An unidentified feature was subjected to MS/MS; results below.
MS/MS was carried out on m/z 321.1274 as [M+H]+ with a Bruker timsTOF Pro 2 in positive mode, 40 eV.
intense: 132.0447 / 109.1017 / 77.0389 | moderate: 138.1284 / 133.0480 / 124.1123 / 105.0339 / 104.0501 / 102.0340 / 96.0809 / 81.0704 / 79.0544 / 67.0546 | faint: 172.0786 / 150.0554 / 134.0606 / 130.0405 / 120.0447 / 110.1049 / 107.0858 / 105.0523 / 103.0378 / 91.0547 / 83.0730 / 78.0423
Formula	C16H20N2O3S
Smiles	O=S(=O)(Cc1noc2ccccc12)N1CCCC1C1CCC1
